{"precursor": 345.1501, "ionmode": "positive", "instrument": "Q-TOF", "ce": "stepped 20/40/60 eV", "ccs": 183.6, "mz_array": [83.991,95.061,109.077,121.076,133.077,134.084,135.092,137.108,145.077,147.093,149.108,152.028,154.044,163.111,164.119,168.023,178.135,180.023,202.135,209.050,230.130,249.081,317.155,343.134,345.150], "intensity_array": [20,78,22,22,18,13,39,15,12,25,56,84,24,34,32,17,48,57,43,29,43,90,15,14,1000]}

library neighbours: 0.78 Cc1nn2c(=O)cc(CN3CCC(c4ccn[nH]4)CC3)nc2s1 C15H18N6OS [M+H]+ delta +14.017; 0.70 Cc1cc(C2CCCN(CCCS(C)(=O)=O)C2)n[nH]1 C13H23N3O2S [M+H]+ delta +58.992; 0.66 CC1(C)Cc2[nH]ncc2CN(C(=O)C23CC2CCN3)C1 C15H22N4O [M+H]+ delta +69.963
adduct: [M+H]+
formula: C16H20N6OS
groups: tertiary amine; piperidine; pyrazole; pyrimidine
smiles: Cc1cc(C2CCCN(Cc3cc(=O)n4nc(C)sc4n3)C2)n[nH]1
name: 2-methyl-7-{[3-(5-methyl-1H-pyrazol-3-yl)piperidin-1-yl]methyl}-5H-[1,3,4]thiadiazolo[3,2-a]pyrimidin-5-one
